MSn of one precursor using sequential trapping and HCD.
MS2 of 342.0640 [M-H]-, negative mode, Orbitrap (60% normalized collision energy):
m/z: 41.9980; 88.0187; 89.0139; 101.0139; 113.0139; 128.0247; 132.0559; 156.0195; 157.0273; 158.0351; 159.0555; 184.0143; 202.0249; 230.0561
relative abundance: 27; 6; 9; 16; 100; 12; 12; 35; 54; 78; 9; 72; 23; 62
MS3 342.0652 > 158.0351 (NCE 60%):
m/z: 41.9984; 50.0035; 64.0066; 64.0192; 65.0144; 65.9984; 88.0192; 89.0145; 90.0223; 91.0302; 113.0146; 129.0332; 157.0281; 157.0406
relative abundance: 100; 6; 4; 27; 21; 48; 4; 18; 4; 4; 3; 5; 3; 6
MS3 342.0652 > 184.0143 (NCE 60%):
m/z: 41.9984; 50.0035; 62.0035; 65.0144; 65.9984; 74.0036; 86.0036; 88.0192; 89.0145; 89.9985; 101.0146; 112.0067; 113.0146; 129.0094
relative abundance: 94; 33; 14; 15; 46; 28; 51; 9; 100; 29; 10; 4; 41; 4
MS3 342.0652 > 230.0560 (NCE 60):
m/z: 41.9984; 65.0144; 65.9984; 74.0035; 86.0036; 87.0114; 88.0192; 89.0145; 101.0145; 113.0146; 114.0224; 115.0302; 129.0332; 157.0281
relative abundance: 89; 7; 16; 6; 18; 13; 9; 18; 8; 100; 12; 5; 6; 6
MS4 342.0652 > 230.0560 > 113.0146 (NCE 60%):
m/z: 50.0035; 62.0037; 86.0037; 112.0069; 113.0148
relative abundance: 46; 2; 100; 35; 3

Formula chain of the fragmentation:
C17H13ClN3O3- -(C9H9ClO2)-> C8H4N3O-
C17H13ClN3O3- -(C8H11ClO)-> C9H2N3O2-
C17H13ClN3O3- -(C6H5Cl)-> C11H8N3O3- -(C4H7NO3)-> C7HN2-
Q: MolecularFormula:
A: C17H14ClN3O3
Q: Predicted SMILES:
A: CCOC(=O)c1cnn2ccc(NC(=O)c3ccccc3Cl)cc12
